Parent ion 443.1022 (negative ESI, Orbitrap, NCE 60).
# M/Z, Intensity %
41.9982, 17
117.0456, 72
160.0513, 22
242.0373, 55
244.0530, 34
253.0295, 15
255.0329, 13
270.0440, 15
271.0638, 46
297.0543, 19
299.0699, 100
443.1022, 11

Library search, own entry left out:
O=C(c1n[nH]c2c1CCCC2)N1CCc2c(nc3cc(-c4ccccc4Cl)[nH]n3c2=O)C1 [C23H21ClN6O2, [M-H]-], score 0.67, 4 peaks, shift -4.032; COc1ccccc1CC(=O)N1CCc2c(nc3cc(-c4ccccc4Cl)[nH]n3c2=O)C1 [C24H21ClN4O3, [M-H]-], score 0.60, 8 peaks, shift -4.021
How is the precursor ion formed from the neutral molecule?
[M-H]-
Uncharged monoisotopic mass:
444.1102
Which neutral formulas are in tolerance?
C23H17ClN6O2 (-1.5 ppm), C21H21N2O7P (+1.9 ppm), C26H15F3N2O2 (+2.1 ppm), C22H21ClF4O3 (-4.6 ppm); 166 CHNOPSFCl formulas within 5 ppm
What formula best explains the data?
C23H17ClN6O2
Hydrogen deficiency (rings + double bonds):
18
Structure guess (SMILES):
O=C(c1ccc2nc[nH]c2c1)N1CCc2c(nc3cc(-c4ccccc4Cl)[nH]n3c2=O)C1
